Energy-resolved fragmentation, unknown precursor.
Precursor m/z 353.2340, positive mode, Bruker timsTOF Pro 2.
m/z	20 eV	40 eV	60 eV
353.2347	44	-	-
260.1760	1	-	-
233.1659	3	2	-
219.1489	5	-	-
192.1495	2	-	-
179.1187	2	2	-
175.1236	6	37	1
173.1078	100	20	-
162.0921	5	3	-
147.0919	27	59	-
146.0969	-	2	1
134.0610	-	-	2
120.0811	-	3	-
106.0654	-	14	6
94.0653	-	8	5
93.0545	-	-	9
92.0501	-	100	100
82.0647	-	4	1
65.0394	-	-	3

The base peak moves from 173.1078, C11H13N2+, at the lowest energy to 92.0501, C6H6N+, at the highest.
Selected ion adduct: [M+H]+
Which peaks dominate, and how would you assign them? 175.1236 C11H15N2+, 173.1078 C11H13N2+, 147.0919 C9H11N2+, 106.0654 C7H8N+, 92.0501 C6H6N+
Give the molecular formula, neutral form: C21H28N4O
Elucidated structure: c1cncc(CN2CCC(NC3CCCOC3c3ccncc3)CC2)c1
